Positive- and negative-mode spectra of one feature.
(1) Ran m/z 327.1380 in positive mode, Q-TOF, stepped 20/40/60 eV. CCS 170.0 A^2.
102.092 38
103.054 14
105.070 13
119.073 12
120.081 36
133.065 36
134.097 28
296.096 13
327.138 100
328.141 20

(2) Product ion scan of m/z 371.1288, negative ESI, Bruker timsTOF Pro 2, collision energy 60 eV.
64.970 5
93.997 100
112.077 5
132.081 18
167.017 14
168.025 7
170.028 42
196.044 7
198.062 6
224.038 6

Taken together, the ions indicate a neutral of 326.1307 from 327.1380 as [M+H]+, 326.1306 from 371.1288 as [M+HCOO]-.
Q: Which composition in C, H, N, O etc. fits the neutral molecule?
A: C15H22N2O4S
Q: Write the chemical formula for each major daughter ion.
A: from the [M+HCOO]- precursor, 170.028 C7H8NO2S-, 168.025 C8H8O2S-, 167.017 C8H7O2S-, 132.081 C9H10N-, 93.997 CH4NO2S-
Q: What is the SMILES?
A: CNS(=O)(=O)c1ccc(CCC(=O)NCC2CCOC2)cc1
Q: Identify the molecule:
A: 3-[4-(methylsulfamoyl)phenyl]-N-[(oxolan-3-yl)methyl]propanamide
